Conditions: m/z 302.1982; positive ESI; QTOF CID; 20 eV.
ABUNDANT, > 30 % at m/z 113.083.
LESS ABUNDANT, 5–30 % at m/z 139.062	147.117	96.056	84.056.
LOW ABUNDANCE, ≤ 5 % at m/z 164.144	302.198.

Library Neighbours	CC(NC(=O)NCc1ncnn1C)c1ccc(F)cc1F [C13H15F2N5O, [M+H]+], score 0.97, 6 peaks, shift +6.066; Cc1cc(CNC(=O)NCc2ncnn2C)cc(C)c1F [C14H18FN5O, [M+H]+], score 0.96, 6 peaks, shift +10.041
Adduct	[M+H]+
Formula	C16H23N5O
Smiles	Cc1cc(C)c(CCNC(=O)NCc2ncnn2C)c(C)c1
